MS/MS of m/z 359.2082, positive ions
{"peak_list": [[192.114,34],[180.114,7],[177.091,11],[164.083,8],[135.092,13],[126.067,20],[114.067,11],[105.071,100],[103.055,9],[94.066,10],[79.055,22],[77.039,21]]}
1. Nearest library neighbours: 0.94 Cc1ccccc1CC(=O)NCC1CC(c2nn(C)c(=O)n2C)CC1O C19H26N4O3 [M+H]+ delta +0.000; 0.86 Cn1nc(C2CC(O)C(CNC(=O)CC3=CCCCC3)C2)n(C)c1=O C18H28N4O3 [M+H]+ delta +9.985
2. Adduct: [M+H]+
3. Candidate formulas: C19H26N4O3 (+1.2 ppm), C18H31ClN2O3 (-3.9 ppm), C19H26F4N2 (-6.4 ppm); 44 CHNOPSFCl formulas within 10 ppm
4. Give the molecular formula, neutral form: C19H26N4O3
5. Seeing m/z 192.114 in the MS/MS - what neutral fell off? C9H13NO2
6. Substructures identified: amide; alcohol; benzene ring
7. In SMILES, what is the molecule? C1(CNC(=O)Cc2cccc(C)c2)CC(c2nn(C)c(=O)n2C)CC1O
8. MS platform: Bruker timsTOF Pro 2
9. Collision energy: 60 eV
10. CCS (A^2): 189.6
